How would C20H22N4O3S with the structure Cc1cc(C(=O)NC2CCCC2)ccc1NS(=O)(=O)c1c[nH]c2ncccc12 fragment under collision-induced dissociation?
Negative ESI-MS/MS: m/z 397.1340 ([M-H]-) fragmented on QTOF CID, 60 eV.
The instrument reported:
abundant (over 30%):
116.037,117.045 [C7H5N2-]
less abundant (5 to 30%):
115.030 [C7H3N2-],132.033
low abundance (up to 5%):
104.051 [C7H6N-]
CCS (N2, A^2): 199.2
